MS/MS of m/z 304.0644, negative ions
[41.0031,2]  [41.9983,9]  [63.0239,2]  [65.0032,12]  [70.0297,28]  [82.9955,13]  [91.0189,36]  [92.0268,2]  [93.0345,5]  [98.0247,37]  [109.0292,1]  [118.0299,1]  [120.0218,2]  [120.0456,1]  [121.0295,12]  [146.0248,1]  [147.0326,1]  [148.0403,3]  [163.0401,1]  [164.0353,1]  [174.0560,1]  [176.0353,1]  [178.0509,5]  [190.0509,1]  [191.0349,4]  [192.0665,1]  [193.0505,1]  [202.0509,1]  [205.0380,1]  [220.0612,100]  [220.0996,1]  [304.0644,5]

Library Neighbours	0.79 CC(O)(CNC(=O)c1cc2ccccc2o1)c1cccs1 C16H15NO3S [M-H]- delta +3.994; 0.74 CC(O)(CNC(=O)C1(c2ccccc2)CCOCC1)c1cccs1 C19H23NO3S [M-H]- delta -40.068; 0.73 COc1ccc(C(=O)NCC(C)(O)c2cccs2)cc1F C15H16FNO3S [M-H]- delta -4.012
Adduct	[M-H]-
Candidate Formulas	C10H13ClF5N3 (-0.5 ppm), C15H15NO4S (-1.6 ppm), C7H17ClFN5O3S (-2.6 ppm); 26 CHNOPSFCl formulas within 5 ppm
Formula	C15H15NO4S
Smiles	CC(O)(CNC(=O)c1ccc2c(c1)OCO2)c1cccs1
Instrument	Orbitrap ID-X, MSn scans merged into one pseudo-MS2
Collision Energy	merged NCE 15/20/40/60
